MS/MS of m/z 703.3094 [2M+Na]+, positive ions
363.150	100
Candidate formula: C17H22F2N2O3
MS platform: Bruker timsTOF Pro 2
Which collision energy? 20 eV
CCS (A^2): 265.1
